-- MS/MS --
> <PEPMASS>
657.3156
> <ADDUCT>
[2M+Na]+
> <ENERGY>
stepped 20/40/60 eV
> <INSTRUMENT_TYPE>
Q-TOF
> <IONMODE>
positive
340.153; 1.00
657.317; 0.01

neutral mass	317.1627
formula	C18H23NO4
